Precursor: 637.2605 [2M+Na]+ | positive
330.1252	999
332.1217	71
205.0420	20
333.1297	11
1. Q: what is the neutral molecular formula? C15H21N3O2S
2. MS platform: Bruker timsTOF Pro 2
3. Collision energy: 40 eV
4. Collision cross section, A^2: 240.9
